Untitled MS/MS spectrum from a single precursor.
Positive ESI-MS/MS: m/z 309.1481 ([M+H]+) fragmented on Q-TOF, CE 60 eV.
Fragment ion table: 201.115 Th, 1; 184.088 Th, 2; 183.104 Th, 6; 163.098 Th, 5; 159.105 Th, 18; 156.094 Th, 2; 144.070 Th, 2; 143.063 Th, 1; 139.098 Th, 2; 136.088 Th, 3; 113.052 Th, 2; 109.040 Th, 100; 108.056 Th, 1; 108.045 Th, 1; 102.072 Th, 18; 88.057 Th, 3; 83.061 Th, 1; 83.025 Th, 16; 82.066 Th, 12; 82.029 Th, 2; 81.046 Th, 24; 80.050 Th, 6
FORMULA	C13H17FN6O2
GROUPS	amide; aniline nitrogen; pyrrolidine; imidazole
SMILES	Cc1nc(C(=O)NCC2CC(F)CN2c2nnc(C)o2)c[nH]1
